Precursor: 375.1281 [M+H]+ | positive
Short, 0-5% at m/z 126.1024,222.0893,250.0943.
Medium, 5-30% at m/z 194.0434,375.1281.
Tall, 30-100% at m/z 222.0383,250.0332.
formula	C18H19FN4O2S
smiles	CCc1nn(C)cc1NC(=O)Cn1c(-c2ccc(F)cc2)c(C)sc1=O
instrument	Orbitrap ID-X
collision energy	20% (normalized)
